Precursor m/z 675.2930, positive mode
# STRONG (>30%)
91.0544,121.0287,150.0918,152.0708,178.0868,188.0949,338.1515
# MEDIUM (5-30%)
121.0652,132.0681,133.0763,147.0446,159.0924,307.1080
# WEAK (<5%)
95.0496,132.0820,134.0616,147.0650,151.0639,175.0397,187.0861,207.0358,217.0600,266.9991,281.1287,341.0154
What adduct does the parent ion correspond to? [2M+H]+. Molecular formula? C19H19N3O3. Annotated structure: CNC(=O)c1ccc(OC(C)c2nc(Cc3ccccc3)no2)cc1. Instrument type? Bruker timsTOF Pro 2. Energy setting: 60 eV. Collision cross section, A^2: 242.1.
